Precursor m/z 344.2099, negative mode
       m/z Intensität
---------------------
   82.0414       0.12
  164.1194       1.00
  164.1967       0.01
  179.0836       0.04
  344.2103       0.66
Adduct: [M-H]-
Formula: C18H27N5O2
Fragments: 179.0836 C9H11N2O2-, 164.1194 C9H14N3-, 82.0414 C3H4N3-
Smiles: O=C(NCC1CC(=O)N(C2CC2)C1)Nc1ccnn1C1CCCCC1
Instrument: Bruker timsTOF Pro 2
Collision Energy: 20 eV
Ccs: 191.6
